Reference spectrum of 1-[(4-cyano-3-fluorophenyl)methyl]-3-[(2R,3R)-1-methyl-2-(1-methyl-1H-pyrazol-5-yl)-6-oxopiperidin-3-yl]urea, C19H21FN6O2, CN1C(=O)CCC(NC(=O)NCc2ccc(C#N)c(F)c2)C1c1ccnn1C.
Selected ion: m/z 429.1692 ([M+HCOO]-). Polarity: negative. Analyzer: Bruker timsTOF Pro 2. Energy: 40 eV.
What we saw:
mz 82.029 | i 2 / mz 111.056 | i 4 / mz 120.026 | i 19 / mz 125.072 | i 5 / mz 129.046 | i 4 / mz 149.052 | i 19 / mz 173.039 | i 4 / mz 175.031 | i 33 / mz 176.083 | i 4 / mz 192.058 | i 100
